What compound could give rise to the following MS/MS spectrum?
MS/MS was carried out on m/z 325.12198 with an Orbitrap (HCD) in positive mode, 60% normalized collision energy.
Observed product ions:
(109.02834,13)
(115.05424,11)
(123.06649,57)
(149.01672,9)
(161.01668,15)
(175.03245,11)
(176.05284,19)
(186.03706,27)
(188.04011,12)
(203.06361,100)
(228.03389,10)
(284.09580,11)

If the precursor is [M+H]+, then M = 325.12198 - 1.0073 = 324.1147 Da.
Even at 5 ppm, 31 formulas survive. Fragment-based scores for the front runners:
C16H16N6S -3.1 ppm, 96%
C10H15F3N6O3 -3.3 ppm, 96%
C9H21N6O3PS +4.2 ppm, 81%
Parsimony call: C16H16N6S (-3.1 ppm, RDBE 12) beats C10H15F3N6O3, which covers the fragments equally but needs more heteroatom kinds.
Candidate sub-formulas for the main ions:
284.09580 C14H14N5S+, loss of acetonitrile (C2H3N)
228.03389 C10H6N5S+, loss of C6H11N
203.06361 C11H11N2S+, loss of C5H6N4
188.04011 C10H8N2S+, loss of C6H9N4
186.03706 C11H8NS+, loss of C5H9N5
175.03245 C9H7N2S+, loss of C7H10N4
161.01668 C8H5N2S+, loss of C8H12N4
149.01672 C7H5N2S+, loss of C9H12N4
123.06649 C5H7N4+, loss of C11H10N2S
These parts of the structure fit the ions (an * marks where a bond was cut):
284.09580 *c1nn(-c2ncnc3sc4c(c23)CCCCC4)c(N)c1*
203.06361 *c1ncnc2sc3c(c12)CCCCC3
123.06649 *n1nc(C)c(C#N)c1N
Annotation: Cc1nn(-c2ncnc3sc4c(c23)CCCCC4)c(N)c1C#N, C16H16N6S
